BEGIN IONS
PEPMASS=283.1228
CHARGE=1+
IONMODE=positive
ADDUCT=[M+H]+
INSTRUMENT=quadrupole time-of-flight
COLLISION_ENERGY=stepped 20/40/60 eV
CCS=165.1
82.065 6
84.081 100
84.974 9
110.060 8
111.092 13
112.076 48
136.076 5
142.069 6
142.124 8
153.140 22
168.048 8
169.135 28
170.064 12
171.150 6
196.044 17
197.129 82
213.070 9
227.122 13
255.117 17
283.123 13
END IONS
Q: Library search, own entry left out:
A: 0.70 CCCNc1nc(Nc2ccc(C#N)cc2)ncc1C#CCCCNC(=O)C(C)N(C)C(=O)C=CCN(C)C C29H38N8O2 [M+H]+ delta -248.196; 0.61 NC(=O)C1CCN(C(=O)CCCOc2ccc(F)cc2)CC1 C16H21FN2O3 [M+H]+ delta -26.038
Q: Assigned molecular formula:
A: C12H18N4O2S
Q: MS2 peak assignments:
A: 197.129 C10H17N2O2+, 169.135 C9H17N2O+, 153.140 C9H17N2+, 112.076 C6H10NO+, 84.081 C5H10N+
Q: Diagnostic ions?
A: 84.081 = tetrahydropyridinium (piperidine type)
Q: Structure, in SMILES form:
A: CCCNC(=O)C1CCCN(C(=O)c2cnns2)C1
